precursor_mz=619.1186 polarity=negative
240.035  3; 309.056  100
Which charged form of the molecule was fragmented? [2M-H]-
Empirical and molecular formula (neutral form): C13H14N2O5S
State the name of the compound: 2-methyl-5-{[1-(1,2-oxazol-3-yl)ethyl]sulfamoyl}benzoic acid
What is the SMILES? o1ccc(C(C)NS(=O)(=O)c2ccc(C)c(C(=O)O)c2)n1
MS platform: Bruker timsTOF Pro 2
Which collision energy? 20 eV
CCS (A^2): 223.9
